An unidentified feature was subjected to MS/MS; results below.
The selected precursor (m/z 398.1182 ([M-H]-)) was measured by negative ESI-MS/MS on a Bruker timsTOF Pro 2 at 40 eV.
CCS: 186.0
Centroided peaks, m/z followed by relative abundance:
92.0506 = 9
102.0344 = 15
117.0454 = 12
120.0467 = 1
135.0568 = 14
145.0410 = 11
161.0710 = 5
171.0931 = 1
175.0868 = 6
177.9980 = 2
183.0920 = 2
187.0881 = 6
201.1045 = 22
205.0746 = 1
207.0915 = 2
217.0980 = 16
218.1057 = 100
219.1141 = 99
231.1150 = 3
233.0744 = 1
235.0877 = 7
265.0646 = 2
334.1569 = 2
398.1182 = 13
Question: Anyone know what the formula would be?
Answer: C20H21N3O4S
Question: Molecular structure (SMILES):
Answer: N#Cc1ccccc1CS(=O)(=O)Nc1ccccc1C(=O)NCC1CCCO1
Question: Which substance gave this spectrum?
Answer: 2-[(2-cyanophenyl)methanesulfonamido]-N-[(oxolan-2-yl)methyl]benzamide
